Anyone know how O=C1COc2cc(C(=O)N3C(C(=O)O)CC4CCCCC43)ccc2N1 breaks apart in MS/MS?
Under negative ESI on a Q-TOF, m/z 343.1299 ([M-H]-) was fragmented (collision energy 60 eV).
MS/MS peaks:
106.030 100
148.041 15
168.104 9
120.045 7
241.135 6
229.136 5
269.130 4
118.030 3
